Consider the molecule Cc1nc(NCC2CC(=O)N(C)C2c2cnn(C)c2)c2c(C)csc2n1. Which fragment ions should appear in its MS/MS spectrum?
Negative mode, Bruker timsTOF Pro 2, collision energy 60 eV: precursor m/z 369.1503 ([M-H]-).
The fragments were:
Mass;RelativeIntensity;Annotation
202.048;63;
179.052;67;
179.042;22;
178.044;999;C8H8N3S-
137.025;112;
136.010;121;
134.048;39;
121.077;64;C7H9N2-
106.053;64;C6H6N2-
91.029;63;C5H3N2-
CCS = 184.6
